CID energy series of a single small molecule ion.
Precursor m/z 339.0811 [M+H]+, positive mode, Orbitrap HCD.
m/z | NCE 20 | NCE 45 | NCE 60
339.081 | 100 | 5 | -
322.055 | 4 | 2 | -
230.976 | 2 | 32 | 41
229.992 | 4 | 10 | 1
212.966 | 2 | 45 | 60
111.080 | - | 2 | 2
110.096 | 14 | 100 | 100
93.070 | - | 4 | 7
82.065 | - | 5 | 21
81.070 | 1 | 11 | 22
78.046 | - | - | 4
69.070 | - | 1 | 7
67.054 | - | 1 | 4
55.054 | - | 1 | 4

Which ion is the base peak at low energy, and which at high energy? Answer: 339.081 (C14H20BrN4O+) and 110.096 (C7H12N+), respectively.
1. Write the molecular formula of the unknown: C14H19BrN4O
2. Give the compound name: 3-bromo-N-{octahydrocyclopenta[b]pyrrol-3a-yl}-4H,5H,6H-pyrrolo[1,2-b]pyrazole-2-carboxamide
3. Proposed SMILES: O=C(NC12CCCC1NCC2)c1nn2c(c1Br)CCC2
